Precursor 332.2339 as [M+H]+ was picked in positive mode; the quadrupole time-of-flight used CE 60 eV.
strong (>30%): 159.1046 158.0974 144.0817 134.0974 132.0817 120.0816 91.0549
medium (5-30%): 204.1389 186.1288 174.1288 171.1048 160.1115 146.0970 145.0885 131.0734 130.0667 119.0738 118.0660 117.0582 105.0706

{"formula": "C19H29N3O2", "smiles": "CC(Nc1ccccc1CN1CCCC(C(N)=O)C1)C1CCOC1"}
